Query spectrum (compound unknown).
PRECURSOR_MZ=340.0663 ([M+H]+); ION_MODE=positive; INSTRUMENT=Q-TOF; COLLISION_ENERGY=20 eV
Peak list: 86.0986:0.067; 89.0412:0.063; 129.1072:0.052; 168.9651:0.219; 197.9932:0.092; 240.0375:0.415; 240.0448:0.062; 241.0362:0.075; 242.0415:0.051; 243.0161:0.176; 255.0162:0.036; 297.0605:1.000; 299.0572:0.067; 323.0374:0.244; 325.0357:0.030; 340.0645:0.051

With [M+H]+ as the ion type, we get M = 340.0663 - 1.0073 = 339.0590.
Elemental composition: C14H18BrN3O2, +2.3 ppm, RDBE 7.
Fragment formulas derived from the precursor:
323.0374 C14H16BrN2O2+, loss of ammonia (H3N)
297.0605 C13H18BrN2O+, loss of isocyanic acid (CHNO)
241.0362 C10H14BrN2+, loss of C4H5NO2
240.0375 C11H15BrN+, loss of C3H4N2O2
197.9932 C8H9BrN+, loss of C6H10N2O2
168.9651 C7H6Br+, loss of C7H13N3O2
86.0986 C5H12N+, loss of C9H7BrN2O2
Candidate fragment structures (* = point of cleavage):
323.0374 *C(=O)NCC(=O)N(Cc1cccc(Br)c1)CC1CC1
297.0605 *NCC(=O)N(Cc1cccc(Br)c1)CC1CC1
240.0375 *N(Cc1cccc(Br)c1)CC1CC1
197.9932 *CN(*)Cc1cccc(Br)c1
Confirmed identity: N-[(3-bromophenyl)methyl]-2-(carbamoylamino)-N-(cyclopropylmethyl)acetamide, C14H18BrN3O2, NC(=O)NCC(=O)N(Cc1cccc(Br)c1)CC1CC1
